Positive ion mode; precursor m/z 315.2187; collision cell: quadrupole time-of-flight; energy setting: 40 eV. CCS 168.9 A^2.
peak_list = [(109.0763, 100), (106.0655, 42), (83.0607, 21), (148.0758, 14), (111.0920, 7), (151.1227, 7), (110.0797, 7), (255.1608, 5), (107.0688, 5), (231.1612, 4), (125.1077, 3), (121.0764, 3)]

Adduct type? [M+H]+. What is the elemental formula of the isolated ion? C18H27N4O+. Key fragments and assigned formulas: 148.0758 C9H10NO+; 111.0920 C6H11N2+; 109.0763 C6H9N2+; 106.0655 C7H8N+; 83.0607 C4H7N2+. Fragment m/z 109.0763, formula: C6H9N2+. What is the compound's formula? C18H26N4O. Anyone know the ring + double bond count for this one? 8. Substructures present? amide; secondary amine; benzene ring; pyrazole. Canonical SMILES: CC(=O)Nc1ccc(CNC(C)c2cnn(C(C)C)c2C)cc1.
